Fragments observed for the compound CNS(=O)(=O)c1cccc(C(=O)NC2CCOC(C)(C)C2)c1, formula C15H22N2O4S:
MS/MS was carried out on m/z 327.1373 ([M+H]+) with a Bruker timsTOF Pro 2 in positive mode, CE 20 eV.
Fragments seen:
tall, > 30 %: 215.0491 198.0230 95.0866 271.0757 113.0968 327.1385 241.0651 | medium, 5–30 %: 184.0069
Collision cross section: 181.7
